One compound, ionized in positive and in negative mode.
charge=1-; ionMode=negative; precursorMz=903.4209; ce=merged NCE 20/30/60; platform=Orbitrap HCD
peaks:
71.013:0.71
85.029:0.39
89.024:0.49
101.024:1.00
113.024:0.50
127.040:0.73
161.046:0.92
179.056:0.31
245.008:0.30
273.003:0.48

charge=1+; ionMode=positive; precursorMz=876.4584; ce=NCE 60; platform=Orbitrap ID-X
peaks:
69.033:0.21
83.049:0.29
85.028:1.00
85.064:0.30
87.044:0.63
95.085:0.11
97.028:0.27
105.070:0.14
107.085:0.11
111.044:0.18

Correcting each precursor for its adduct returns 858.4227 from 903.4209 as [M+HCOO]-, 858.4246 from 876.4584 as [M+NH4]+.
{"formula": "C42H66O18", "fragments": "from the [M+NH4]+ precursor, 97.028 C5H5O2+; 87.044 C4H7O2+; 85.064 C5H9O+; 85.028 C4H5O2+; 83.049 C5H7O+", "smiles": "COC1CC(OC2CCC3(C)C(CCC4C3CCC3(C)C(C5=CC(=O)OC5)C(O)CC43O)C2)OC(C)C1OC1OC(COC2OC(CO)C(O)C(O)C2O)C(O)C(O)C1O"}
